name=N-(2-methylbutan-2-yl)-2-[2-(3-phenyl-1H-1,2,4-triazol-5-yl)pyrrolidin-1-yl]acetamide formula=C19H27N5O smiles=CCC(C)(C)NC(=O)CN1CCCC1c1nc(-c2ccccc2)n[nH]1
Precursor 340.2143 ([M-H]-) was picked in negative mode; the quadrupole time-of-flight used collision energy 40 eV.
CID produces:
# FAINT (below 5%)
143.119; 194.073; 253.110
# MODERATE (5-30%)
157.065; 158.072; 170.072; 183.080; 184.087; 196.087; 197.083; 211.099; 213.114; 227.130; 340.214
# INTENSE (above 30% of base peak)
225.114
